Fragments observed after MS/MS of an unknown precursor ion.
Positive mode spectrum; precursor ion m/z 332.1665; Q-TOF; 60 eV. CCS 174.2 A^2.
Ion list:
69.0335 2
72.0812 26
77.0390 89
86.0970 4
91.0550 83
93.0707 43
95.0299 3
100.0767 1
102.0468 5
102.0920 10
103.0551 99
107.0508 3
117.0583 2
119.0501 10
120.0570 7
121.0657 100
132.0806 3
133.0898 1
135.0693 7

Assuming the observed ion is [M+H]+, M is 332.1665 - 1.0073 = 331.1592 Da.
40 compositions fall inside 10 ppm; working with C19H22FNO3 (+2.6 ppm; RDBE 9).
The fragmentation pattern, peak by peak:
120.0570 C8H8O+, loss of C11H15FNO2
102.0920 C5H12NO+, loss of C14H11FO2
102.0468 C8H6+, loss of C11H17FNO3
95.0299 C6H4F+, loss of C13H19NO3
86.0970 C5H12N+, loss of C14H11FO3
77.0390 C6H5+, loss of C13H18FNO3; phenyl
72.0812 C4H10N+, loss of C15H13FO3
Product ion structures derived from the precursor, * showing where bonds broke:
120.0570 *CCc1ccccc1O
102.0920 *N(C)C(=O)C(*)(C)C
102.0468 *CCc1ccccc1*
95.0299 *c1ccc(F)cc1
Match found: C19H22FNO3 / CN(CCc1ccccc1O)C(=O)C(C)(C)Oc1ccc(F)cc1
